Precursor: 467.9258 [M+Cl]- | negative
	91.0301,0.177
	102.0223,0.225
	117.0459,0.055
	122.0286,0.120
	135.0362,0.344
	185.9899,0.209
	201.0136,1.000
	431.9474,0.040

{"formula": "C14H13BrFN3O3S2", "fragments": "431.9474 C14H12BrFN3O3S2-, 201.0136 C7H6FN2O2S-, 135.0362 C7H4FN2-, 117.0459 C7H5N2-", "smiles": "CN1c2ccc(F)cc2N(CCNC(=O)c2cc(Br)cs2)S1(=O)=O", "instrument": "Orbitrap ID-X, MSn scans merged into one pseudo-MS2", "collision_energy": "NCE 15/20/40/60 merged"}
